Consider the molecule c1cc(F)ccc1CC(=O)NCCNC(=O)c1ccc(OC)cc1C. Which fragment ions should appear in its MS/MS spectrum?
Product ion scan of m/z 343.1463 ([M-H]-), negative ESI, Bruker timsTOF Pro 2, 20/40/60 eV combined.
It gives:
strong (>30%): 207.114 [C11H15N2O2-] 343.146 [C19H20FN2O3-]
medium (5-30%): 106.044 109.046 [C7H6F-] 121.067 135.025 [C8H4FO-]
weak (<5%): 233.092 [C12H13N2O3-]
